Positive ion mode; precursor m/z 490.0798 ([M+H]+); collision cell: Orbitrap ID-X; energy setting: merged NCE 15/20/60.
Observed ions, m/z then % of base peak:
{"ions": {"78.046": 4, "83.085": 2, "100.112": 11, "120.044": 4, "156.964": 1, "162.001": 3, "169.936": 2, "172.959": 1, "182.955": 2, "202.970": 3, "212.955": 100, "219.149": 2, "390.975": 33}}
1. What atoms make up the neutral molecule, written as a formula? C22H24BrN3O3S
2. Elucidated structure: COc1ccc(C(=O)NC(=S)Nc2ccccc2C(=O)NC2CCCCC2)cc1Br
